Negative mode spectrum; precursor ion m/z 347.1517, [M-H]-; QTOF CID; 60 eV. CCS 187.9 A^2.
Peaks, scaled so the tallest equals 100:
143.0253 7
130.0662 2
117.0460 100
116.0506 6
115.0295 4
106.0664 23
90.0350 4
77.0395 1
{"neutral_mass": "348.1586", "fragments": "143.0253 C8H3N2O-; 117.0460 C7H5N2-; 116.0506 C8H6N-; 115.0295 C7H3N2-; 106.0664 C7H8N-; 90.0350 C6H4N-", "formula": "C20H20N4O2", "rdbe": "13", "smiles": "CC1CN(C)c2ccccc2CN1C(=O)C(=O)Nc1ccc(C#N)cc1"}
